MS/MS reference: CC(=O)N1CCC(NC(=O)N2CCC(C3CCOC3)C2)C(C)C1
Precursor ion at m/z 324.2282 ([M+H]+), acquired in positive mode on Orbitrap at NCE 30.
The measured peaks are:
**LARGE (>30%)** 142.123 [C8H16NO+]	183.113 [C9H15N2O2+]
**MEDIUM (5-30%)** 168.102 [C9H14NO2+]	140.107 [C8H14NO+]	139.123 [C8H15N2+]	141.102 [C7H13N2O+]	98.096 [C6H12N+]	186.113	98.060 [C5H8NO+]
**SMALL (<5%)** 123.080 [C8H11O+]	150.091 [C9H12NO+]	138.091 [C8H12NO+]	95.086 [C7H11+]
